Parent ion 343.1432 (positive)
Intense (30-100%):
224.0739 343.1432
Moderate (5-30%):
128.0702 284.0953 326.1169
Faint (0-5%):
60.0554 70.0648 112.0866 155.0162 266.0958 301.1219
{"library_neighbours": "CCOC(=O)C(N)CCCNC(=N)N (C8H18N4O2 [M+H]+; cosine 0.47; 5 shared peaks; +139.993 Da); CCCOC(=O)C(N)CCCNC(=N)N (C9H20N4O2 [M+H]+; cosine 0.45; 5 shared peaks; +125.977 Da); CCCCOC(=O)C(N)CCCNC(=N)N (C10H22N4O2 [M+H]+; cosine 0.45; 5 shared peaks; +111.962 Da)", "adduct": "[M+H]+", "formula": "C14H22N4O4S", "precursor_ion": "C14H23N4O4S+", "fragments": "326.1169 C14H20N3O4S+; 284.0953 C13H18NO4S+; 224.0739 C11H14NO2S+; 128.0702 C6H10NO2+; 60.0554 CH6N3+", "smiles": "COC(=O)C(CCCN=C(N)N)NS(=O)(=O)c1ccc(C)cc1", "name": "Tame", "instrument": "Orbitrap ID-X", "collision_energy": "NCE 20"}
